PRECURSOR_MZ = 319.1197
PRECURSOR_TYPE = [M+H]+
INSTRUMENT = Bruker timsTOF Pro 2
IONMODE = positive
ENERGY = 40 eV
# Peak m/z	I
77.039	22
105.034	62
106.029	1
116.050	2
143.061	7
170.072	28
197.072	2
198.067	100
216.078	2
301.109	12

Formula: C18H14N4O2
Smiles: N(C(=O)c1ccccc1)c1ccc(NC(=O)c2cccnc2)cn1
Name: N-(6-benzamidopyridin-3-yl)pyridine-3-carboxamide
